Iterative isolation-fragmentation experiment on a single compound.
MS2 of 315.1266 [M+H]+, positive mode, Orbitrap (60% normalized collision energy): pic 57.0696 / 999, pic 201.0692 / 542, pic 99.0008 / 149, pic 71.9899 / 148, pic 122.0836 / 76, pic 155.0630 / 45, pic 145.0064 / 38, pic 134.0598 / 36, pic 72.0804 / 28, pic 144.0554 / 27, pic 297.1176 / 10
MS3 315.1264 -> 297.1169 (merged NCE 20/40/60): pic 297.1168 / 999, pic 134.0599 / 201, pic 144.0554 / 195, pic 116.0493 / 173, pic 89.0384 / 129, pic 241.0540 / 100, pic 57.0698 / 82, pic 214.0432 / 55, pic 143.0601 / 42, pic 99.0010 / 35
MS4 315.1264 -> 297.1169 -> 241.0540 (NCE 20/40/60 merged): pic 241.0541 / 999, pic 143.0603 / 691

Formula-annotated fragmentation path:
C16H19N4OS+ -(H2O)-> C16H17N4S+ -(C4H8)-> C12H9N4S+
Q: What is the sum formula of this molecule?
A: C16H18N4OS
Q: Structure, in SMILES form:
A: CC(C)CNc1nc(C(=O)Nc2cccc3[nH]ccc23)cs1
